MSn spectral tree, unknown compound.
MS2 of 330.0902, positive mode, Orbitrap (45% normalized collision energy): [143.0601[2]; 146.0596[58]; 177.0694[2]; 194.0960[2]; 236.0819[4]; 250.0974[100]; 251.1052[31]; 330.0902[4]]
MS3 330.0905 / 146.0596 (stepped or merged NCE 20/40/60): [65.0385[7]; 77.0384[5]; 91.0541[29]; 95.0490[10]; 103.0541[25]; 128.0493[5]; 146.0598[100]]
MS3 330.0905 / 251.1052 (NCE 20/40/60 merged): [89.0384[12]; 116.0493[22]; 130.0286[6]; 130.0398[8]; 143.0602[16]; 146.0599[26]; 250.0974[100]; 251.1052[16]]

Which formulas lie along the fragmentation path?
C16H16N3O3S+, minus CH3O2S gives C15H13N3O+
1. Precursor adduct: [M+H]+
2. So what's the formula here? C16H15N3O3S
3. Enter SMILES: Cc1nn(-c2ccc(NS(C)(=O)=O)cc2)c(=O)c2ccccc12
4. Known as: N-[4-(4-methyl-1-oxophthalazin-2(1H)-yl)phenyl]methanesulfonamide
